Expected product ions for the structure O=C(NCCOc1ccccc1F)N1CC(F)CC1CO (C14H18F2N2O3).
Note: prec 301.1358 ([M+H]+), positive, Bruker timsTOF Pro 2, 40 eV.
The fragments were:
>30%: 102.072 [C5H9FN+], 120.082 [C5H11FNO+]
5-30%: 82.065 [C5H8N+], 100.076 [C5H10NO+]
<5%: 80.049 [C5H6N+], 103.055 [C5H8FO+], 109.045 [C7H6F+], 189.105 [C8H14FN2O2+]
CCS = 166.2
